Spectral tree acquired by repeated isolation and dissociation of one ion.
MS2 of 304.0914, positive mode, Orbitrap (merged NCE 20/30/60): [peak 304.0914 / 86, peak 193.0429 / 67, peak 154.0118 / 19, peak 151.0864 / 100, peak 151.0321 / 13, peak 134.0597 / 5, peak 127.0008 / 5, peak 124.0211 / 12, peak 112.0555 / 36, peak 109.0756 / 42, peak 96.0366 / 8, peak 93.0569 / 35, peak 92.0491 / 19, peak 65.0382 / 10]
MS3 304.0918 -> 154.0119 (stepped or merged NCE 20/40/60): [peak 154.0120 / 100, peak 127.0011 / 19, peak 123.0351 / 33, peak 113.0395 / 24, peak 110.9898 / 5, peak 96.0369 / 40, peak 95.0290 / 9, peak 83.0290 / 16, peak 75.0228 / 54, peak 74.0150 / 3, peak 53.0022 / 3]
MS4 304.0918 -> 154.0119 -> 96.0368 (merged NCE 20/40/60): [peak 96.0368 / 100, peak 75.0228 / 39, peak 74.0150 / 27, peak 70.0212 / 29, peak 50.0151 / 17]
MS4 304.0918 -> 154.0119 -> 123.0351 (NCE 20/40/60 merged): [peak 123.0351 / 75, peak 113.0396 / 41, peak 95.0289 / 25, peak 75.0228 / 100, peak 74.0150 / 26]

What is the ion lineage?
C15H15FN3OS+ -(C8H10N2O)-> C7H5FNS+ -(CNS)-> C6H5F+
Ion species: [M+H]+. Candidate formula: C15H14FN3OS. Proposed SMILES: CC(=O)Nc1ccc(NC(=S)Nc2ccc(F)cc2)cc1. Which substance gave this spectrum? N-[4-({[(4-fluorophenyl)amino]carbonothioyl}amino)phenyl]acetamide.
